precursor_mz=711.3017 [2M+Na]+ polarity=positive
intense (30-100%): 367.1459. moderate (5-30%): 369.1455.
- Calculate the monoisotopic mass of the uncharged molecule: 344.1558
- Predicted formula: C19H24N2O2S
- Rings/DBs: 9
- Instrument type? Bruker timsTOF Pro 2
- Collision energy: stepped 20/40/60 eV
- Collision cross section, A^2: 247.7
